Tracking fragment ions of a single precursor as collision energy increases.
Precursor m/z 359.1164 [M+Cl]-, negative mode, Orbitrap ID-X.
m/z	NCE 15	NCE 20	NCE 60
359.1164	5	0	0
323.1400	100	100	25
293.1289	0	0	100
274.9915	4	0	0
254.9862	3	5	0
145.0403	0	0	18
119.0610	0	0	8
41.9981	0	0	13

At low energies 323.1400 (C19H19N2O3-) dominates the spectrum; 293.1289 (C18H17N2O2-) does so at high energies.
{"formula": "C19H20N2O3", "smiles": "O=C(Nc1cnc2c(c1)COCC2)c1cccc(C2CCOC2)c1"}
